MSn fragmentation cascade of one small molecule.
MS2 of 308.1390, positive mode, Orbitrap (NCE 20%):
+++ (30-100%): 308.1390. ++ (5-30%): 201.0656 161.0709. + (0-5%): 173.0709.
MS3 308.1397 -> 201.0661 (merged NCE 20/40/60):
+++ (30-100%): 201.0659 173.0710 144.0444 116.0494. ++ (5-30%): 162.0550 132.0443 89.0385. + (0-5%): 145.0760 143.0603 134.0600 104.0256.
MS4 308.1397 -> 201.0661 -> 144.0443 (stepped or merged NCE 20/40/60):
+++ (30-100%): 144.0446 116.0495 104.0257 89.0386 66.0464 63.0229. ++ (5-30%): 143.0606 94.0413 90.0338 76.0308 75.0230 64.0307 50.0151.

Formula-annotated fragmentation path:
C18H18N3O2+ -(C7H9N)-> C11H9N2O2+ -(C2H3NO)-> C9H6NO+
ADDUCT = [M+H]+
FORMULA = C18H17N3O2
SMILES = Cc1nc(OCC(=O)NCc2ccccc2)c2ccccc2n1
